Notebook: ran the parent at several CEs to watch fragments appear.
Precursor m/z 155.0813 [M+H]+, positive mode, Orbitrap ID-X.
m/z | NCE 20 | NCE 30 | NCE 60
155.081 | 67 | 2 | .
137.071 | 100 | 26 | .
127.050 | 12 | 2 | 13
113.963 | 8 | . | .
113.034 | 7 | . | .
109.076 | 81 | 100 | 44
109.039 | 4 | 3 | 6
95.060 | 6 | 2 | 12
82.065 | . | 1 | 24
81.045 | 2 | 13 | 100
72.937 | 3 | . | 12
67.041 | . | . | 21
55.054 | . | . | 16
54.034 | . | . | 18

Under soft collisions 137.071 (C7H9N2O+) leads; under hard collisions 81.045 (C4H5N2+) leads.
{"formula": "C7H10N2O2", "smiles": "CC(Cc1cnc[nH]1)C(=O)O"}
